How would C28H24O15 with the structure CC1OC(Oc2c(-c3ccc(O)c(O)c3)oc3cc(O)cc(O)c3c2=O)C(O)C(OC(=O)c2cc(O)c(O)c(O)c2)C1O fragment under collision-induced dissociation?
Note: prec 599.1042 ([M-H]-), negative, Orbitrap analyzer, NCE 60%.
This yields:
107.014 = 23 "C6H3O2-",
121.029 = 22 "C7H5O2-",
124.016 = 16 "C6H4O3-",
125.024 = 24 "C6H5O3-",
151.003 = 100 "C7H3O4-",
163.004 = 14 "C8H3O4-",
169.014 = 34 "C7H5O5-",
178.998 = 30 "C8H3O5-",
245.045 = 14 "C13H9O5-",
255.029 = 13 "C14H7O5-",
301.034 = 18 "C15H9O7-"
